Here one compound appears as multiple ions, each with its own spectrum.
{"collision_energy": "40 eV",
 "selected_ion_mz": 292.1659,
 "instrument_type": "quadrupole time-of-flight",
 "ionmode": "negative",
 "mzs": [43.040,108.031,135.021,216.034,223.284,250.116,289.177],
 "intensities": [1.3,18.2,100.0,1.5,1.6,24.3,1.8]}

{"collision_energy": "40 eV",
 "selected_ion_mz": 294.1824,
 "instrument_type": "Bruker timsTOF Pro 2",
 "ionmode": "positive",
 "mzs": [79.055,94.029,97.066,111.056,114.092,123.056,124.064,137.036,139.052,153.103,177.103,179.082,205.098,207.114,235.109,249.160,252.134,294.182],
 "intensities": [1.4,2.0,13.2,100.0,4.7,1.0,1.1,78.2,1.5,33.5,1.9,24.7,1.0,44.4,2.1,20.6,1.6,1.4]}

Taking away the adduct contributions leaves 293.1732 from 292.1659 as [M-H]-; 293.1751 from 294.1824 as [M+H]+.
FORMULA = C15H23N3O3
FRAGMENTS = from the [M-H]- precursor, 250.116 C12H16N3O3-; 108.031 C5H4N2O-
SMILES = CCCOc1cncc(NC(=O)C(N)C2CCOCC2)c1
